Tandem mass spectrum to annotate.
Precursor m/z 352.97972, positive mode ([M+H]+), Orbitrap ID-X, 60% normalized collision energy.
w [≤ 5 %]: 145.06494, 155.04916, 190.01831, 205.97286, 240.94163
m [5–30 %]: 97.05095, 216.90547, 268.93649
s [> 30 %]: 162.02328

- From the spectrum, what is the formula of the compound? C13H10BrClN4O
- Translate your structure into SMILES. Clc1cc(Br)ccc1-c1ccc(CNc2ncn[nH]2)o1
